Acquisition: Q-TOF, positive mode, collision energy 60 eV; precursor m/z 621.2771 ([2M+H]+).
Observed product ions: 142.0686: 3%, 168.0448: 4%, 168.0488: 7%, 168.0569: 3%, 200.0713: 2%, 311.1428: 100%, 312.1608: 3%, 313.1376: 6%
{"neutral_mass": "310.1351", "formula": "C15H22N2O3S", "rdbe": "6", "smiles": "C(C)(C)(C)c1ncc(C(=O)N(CC(C)C(=O)O)C2CC2)s1"}
